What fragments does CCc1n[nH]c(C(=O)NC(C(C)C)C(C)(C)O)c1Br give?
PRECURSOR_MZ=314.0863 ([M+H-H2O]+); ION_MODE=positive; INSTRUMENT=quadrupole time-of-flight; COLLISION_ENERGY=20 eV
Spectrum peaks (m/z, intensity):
>30%: 314.087 [C13H21BrN3O+], 217.993 [C6H9BrN3O+], 200.966 [C6H6BrN2O+]. 5-30%: 114.128 [C7H16N+], 97.102 [C7H13+].
CCS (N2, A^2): 162.4
